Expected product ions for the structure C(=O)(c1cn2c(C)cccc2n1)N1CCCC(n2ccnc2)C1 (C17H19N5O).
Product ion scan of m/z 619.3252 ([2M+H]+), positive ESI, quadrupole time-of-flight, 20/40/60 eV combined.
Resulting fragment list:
m/z (Th)	rel_int	assignment
310.1635	83	C17H20N5O+
242.1289	100	C14H16N3O+
188.0815	6	C10H10N3O+
159.0553	19	C9H7N2O+
158.0601	2
153.1404	3
